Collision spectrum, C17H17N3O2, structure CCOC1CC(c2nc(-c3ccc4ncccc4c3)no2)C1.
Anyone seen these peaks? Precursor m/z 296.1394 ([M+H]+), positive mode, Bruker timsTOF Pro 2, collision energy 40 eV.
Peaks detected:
155.0610 84
170.0721 288 C10H8N3+
171.0562 656
224.0827 999 C13H10N3O+
296.1402 36 C17H18N3O2+
CCS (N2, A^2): 179.9
